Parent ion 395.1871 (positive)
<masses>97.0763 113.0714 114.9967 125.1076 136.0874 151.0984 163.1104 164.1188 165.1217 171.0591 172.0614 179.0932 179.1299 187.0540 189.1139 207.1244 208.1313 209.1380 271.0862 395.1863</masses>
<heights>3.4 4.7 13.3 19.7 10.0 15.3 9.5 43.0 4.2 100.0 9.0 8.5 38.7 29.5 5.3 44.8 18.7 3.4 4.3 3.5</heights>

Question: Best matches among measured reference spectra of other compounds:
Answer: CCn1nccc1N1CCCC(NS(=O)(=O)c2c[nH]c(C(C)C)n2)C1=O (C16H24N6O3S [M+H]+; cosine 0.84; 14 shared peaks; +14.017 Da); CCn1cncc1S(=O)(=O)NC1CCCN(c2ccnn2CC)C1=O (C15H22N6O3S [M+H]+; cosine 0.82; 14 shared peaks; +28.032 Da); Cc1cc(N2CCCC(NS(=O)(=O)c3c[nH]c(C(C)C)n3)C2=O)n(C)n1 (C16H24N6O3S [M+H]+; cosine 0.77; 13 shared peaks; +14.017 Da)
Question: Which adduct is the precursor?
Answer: [M+H]+
Question: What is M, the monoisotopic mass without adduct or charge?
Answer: 394.1787
Question: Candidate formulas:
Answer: C17H23F5N4O (+1.6 ppm), C22H23FN4O2 (-1.7 ppm), C16H31ClN4O3S (-1.8 ppm), C17H26N6O3S (+2.8 ppm); 95 CHNOPSFCl formulas within 10 ppm
Question: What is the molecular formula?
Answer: C17H26N6O3S
Question: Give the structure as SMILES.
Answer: O=C1C(NS(=O)(=O)c2cn(CC(C)C)cn2)CCCN1c1ccnn1CC
Question: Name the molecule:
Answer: N-[1-(1-ethyl-1H-pyrazol-5-yl)-2-oxopiperidin-3-yl]-1-(2-methylpropyl)-1H-imidazole-4-sulfonamide
Question: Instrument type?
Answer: Bruker timsTOF Pro 2
Question: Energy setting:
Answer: 40 eV
Question: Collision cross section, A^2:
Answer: 195.6
